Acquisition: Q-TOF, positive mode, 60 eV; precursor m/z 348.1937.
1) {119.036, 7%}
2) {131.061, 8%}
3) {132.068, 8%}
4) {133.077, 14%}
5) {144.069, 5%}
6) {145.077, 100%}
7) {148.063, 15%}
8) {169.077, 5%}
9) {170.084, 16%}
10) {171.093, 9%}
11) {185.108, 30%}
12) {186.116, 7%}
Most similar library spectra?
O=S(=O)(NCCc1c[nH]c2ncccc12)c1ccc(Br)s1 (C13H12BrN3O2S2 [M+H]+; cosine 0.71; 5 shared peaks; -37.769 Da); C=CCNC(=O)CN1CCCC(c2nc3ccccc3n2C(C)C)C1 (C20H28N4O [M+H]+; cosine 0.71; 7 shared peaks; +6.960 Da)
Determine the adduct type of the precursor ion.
[M+H]+
Which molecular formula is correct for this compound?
C19H21N7
Which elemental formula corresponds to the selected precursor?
C19H22N7+
Formula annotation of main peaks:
185.108 C12H13N2+, 171.093 C11H11N2+, 170.084 C11H10N2+, 148.063 C6H6N5+, 145.077 C9H9N2+, 133.077 C8H9N2+, 132.068 C8H8N2+, 131.061 C8H7N2+
Identify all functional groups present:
benzene ring, imidazole, pyrimidine
Q: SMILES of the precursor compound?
CCn1cnc2c(NCc3ccc4c(c3)nc(C)n4C3CC3)ncnc21
